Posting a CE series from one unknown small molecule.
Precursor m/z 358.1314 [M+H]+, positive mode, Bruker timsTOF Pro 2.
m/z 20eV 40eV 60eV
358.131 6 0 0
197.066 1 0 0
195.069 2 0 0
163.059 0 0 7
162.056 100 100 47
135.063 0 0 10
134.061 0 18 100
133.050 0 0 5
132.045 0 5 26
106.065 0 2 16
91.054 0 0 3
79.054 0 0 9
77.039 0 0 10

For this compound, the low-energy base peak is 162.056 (C9H8NO2+) and the high-energy base peak is 134.061 (C8H8NO+).
Peak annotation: 162.056 C9H8NO2+; 134.061 C8H8NO+; 132.045 C8H6NO+; 106.065 C7H8N+. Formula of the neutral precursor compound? C19H20ClN3O2. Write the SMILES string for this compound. O=C1COc2ccc(CN3CCN(c4ccc(Cl)cc4)CC3)cc2N1.
